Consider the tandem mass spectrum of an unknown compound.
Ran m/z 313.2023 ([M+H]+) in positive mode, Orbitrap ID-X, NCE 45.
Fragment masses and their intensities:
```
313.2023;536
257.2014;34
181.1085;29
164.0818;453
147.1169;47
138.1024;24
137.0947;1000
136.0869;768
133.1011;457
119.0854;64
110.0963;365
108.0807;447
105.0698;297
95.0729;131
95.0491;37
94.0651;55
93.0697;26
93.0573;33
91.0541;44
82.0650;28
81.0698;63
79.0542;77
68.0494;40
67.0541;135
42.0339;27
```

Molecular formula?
C18H24N4O
Substructures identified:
amide, benzene ring
Molecular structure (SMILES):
C(Cc1ccc(CC)cc1)NC(=O)C1CCCc2nnn(C)c21
